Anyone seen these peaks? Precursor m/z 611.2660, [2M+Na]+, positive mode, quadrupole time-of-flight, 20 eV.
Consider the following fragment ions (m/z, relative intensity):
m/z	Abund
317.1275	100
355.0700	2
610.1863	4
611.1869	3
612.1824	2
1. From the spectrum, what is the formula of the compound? C15H19FN2O3
2. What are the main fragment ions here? 317.1275 C15H19FN2NaO3+
